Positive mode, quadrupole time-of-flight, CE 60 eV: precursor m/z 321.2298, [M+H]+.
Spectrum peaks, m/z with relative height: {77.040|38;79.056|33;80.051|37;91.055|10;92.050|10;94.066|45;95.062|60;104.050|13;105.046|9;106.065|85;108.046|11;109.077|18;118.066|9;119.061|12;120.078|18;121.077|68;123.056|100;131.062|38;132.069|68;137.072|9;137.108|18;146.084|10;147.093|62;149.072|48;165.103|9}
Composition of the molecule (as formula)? C17H28N4O2. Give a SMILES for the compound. CCN1CCN(C(=O)c2cn(C)nc2C2CCOCC2)C(C)C1.
